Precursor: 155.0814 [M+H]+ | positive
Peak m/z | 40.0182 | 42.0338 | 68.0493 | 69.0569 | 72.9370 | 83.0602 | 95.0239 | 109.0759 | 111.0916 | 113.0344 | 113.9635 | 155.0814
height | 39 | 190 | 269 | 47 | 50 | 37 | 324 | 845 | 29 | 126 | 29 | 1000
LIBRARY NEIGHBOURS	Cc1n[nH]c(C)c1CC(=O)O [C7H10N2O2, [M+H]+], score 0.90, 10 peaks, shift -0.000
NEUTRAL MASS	154.0742
CANDIDATE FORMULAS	C7H10N2O2 (-0.7 ppm)
FORMULA	C7H10N2O2
PRECURSOR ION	C7H11N2O2+
SMILES	C(C(=O)O)c1cn(C)nc1C
INSTRUMENT	Orbitrap ID-X, MSn scans merged into one pseudo-MS2
COLLISION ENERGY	merged NCE 15/20/30/40/60
